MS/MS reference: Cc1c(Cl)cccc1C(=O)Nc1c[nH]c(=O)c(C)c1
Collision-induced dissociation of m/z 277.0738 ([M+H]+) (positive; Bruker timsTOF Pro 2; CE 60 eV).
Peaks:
<mzs>89.039 90.046 96.045 97.053 99.000 117.058 125.016 153.011</mzs>
<intensities>37 13 11 7 20 9 100 8</intensities>
